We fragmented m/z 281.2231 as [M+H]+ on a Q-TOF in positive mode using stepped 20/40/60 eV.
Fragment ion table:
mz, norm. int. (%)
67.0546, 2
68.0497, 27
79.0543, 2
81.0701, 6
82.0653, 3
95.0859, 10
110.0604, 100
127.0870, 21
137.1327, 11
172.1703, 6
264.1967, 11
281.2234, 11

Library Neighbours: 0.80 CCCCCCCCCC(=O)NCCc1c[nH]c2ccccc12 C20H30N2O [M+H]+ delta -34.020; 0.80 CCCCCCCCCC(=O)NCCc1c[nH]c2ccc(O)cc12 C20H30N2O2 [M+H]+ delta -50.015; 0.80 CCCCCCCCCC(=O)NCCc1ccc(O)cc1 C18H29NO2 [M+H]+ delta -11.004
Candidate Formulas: C9H28N8S (+0.2 ppm), C16H28N2O2 (+2.7 ppm), C11H29ClN6 (+5.7 ppm), C9H25FN8O (+8.2 ppm); 5 CHNOPSFCl formulas within 10 ppm
Formula: C16H28N2O2
Groups: alcohol, secondary amine
Smiles: Cc1noc(C)c1CNC1(CO)CC(C)CC(C)(C)C1
